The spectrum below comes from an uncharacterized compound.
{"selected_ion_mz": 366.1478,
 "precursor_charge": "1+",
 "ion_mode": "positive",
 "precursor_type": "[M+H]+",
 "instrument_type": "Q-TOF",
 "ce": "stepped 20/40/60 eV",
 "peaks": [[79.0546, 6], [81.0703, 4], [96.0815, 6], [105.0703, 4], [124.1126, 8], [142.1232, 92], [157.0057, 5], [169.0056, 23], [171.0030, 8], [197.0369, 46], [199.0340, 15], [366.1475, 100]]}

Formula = C19H24ClNO4
Smiles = O=C(Cc1cc(Cl)c2c(c1)OCCCO2)N1CCCC2COCCC21
